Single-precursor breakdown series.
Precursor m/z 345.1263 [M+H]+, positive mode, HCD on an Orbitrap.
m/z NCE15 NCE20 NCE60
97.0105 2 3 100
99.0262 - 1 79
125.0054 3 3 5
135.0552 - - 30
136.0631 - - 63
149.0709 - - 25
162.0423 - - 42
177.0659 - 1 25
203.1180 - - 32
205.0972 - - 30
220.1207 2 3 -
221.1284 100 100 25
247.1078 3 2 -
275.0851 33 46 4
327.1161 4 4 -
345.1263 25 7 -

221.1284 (C12H17N2O2+) is most intense at low collision energy but is overtaken by 97.0105 (C5H5S+) at high collision energy.
Formula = C18H20N2O3S
Smiles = C1(=O)N(C)c2cc(NC(=O)Cc3cccs3)ccc2OCC1(C)C
